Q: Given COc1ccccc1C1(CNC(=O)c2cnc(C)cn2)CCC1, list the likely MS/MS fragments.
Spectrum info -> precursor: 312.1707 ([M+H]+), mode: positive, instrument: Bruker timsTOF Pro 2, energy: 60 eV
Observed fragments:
+++ [above 30% of base peak] | 91.0544 [C7H7+]
++ [5-30%] | 65.0386 [C5H5+] 77.0385 [C6H5+] 93.0448 [C5H5N2+] 121.0653 [C8H9O+]
+ [below 5%] | 66.0342 93.0700 [C7H9+] 103.0545 [C8H7+] 115.0547 [C9H7+] 131.0492 [C9H7O+] 145.0651 [C10H9O+]
